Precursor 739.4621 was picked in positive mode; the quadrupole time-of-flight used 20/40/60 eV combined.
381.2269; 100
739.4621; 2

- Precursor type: [2M+Na]+
- Mass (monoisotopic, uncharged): 358.2369
- what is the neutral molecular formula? C20H30N4O2
